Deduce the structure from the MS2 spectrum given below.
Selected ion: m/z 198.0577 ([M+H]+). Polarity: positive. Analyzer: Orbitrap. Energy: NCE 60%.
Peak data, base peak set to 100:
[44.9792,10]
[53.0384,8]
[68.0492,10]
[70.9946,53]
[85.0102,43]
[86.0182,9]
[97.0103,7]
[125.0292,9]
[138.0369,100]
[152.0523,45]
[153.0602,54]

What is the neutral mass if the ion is [M+H]+? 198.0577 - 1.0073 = 197.0504 Da.
My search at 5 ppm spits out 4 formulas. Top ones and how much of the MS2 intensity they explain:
C4H12ClN5S +1.2 ppm, 38%
C6H9F2NO4 +2.3 ppm, 5%
C9H11NO2S -3.2 ppm, 100%
C7H5F2N5 -4.5 ppm, 5%
Only C9H11NO2S explains m/z 138.0369, assigning it to C7H8NS+; C4H12ClN5S does not.
C9H11NO2S accounts for the largest share of fragment intensity and is selected (-3.2 ppm, RDBE 5).
Main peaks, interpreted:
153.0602 C8H11NS+, loss of CHO2
152.0523 C8H10NS+, loss of formic acid (or H2O + CO) (CH2O2)
138.0369 C7H8NS+, loss of acetic acid (C2H4O2)
125.0292 C6H7NS+, loss of C3H5O2
97.0103 C5H5S+, loss of C4H7NO2
So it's Cc1nc(C2CC2)sc1CC(=O)O, which fits C9H11NO2S.
Be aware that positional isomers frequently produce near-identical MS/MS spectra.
